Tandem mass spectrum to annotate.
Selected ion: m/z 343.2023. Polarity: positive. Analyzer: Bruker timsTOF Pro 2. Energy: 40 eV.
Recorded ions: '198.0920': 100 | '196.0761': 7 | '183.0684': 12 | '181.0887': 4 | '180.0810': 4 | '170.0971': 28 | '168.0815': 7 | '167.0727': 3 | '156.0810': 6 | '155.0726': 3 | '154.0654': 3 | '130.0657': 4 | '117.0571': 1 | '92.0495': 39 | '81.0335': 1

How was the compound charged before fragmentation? [M+H]+. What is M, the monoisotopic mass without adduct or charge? 342.1943. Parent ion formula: C20H27N2O3+. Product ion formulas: 198.0920 C13H12NO+; 170.0971 C12H12N+; 92.0495 C6H6N+. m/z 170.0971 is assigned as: C12H12N+. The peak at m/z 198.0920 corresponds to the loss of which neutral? C7H15NO2. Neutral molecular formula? C20H26N2O3. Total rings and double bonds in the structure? 9. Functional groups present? methoxy; tertiary amine; benzene ring; pyridine; pyrrolidine. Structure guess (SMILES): COCC1CC(OC)CN1Cc1ccccc1OCc1ccccn1.
